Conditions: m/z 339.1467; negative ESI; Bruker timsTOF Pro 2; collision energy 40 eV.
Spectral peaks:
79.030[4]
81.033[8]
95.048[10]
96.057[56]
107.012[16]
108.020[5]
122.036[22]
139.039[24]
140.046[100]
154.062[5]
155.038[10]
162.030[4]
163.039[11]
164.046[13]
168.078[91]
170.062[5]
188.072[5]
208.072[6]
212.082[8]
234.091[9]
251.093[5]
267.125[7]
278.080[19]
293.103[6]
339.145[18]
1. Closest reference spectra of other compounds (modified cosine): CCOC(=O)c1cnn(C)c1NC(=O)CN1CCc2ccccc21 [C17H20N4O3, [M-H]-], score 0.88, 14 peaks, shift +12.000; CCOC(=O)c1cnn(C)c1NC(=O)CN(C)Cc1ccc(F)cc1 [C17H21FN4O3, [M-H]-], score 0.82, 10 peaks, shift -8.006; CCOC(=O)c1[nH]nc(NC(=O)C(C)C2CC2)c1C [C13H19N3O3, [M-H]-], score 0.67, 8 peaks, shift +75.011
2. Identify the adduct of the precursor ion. [M-H]-
3. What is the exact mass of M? 340.1535
4. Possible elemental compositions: C11H26ClN6O2P (-1.1 ppm), C18H20N4O3 (+1.3 ppm), C10H21F5N4O3 (+1.7 ppm), C14H25FO8 (+1.9 ppm), C18H23ClF2N2 (+6.4 ppm); 51 CHNOPSFCl formulas within 10 ppm
5. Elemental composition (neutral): C18H20N4O3
6. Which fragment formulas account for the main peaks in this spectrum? 168.078 C7H10N3O2-; 164.046 C7H6N3O2-; 140.046 C5H6N3O2-; 122.036 C5H4N3O-; 96.057 C4H6N3-
7. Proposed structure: C#Cc1cccc(N(C)CC(=O)Nc2c(C(=O)OCC)cnn2C)c1
